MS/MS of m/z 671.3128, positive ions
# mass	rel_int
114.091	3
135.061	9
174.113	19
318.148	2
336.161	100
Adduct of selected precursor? [2M+H]+
Deduce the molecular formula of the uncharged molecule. C18H22FNO4
Interpreted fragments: 174.113 C8H16NO3+
Best-matching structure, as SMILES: O=C(O)CCN(CC1CCCO1)C(=O)C1CCc2cc(F)ccc21
Instrument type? Bruker timsTOF Pro 2
Energy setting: 20/40/60 eV combined
Collision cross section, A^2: 239.1
